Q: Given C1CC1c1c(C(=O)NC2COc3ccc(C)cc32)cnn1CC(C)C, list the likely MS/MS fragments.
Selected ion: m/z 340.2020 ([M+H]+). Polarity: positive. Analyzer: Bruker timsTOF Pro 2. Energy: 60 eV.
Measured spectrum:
>30%	80.050, 105.070, 107.061, 135.056
5-30%	81.045, 109.076, 124.051, 133.065
CCS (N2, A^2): 277.6
